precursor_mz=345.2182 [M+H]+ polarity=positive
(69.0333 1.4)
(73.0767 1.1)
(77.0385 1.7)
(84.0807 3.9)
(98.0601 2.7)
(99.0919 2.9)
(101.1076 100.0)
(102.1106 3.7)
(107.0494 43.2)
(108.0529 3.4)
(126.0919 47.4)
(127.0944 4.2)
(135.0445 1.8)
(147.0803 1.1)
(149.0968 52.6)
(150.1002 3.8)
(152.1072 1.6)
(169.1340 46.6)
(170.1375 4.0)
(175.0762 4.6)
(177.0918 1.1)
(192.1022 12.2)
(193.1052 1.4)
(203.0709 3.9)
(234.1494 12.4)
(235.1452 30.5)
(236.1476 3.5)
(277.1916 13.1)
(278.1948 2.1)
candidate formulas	C15H31F3N2OS (0.0 ppm), C11H30FN6O3P (+2.4 ppm), C20H28N2O3 (+2.7 ppm), C17H30ClFN4 (-9.8 ppm); 27 CHNOPSFCl formulas within 10 ppm
formula	C20H28N2O3
fragments	169.1340 C9H17N2O+; 149.0968 C10H13O+; 126.0919 C7H12NO+; 107.0494 C7H7O+; 101.1076 C5H13N2+
smiles	CC(C)Oc1cccc(CC(=O)N2CCCN(C(=O)C3CC3)CC2)c1
name	1-(4-cyclopropanecarbonyl-1,4-diazepan-1-yl)-2-[3-(propan-2-yloxy)phenyl]ethan-1-one
instrument	Bruker timsTOF Pro 2
collision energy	40 eV
ccs	175.3
